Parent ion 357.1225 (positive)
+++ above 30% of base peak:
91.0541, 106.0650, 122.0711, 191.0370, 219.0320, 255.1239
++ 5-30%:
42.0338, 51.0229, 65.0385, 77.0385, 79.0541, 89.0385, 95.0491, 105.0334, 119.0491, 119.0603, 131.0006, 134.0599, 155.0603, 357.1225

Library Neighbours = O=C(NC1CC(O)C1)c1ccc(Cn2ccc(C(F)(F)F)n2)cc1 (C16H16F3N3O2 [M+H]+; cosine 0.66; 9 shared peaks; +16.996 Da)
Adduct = [M+H]+
Candidate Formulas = C17H17ClN6O (0.0 ppm), C20H15F3N2O (+4.4 ppm), C13H23F2N2O3PS (+4.8 ppm); 48 CHNOPSFCl formulas within 5 ppm
Formula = C17H17ClN6O
Precursor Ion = C17H18ClN6O+
Smiles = Cc1nn(C)cc1C=NNC(=O)c1ccc(Cn2cc(Cl)cn2)cc1
Instrument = Orbitrap ID-X, MSn scans merged into one pseudo-MS2
Collision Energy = merged NCE 20/30/40/60
